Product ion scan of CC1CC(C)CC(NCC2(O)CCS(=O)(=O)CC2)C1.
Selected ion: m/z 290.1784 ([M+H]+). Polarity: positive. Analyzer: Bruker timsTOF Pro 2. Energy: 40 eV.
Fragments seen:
* 69.0702	82
* 79.0547	17
* 80.0620	11
* 81.0701	34
* 82.0654	9
* 111.1180	17
* 145.0321	16
* 162.0591	100
CCS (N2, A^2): 175.7
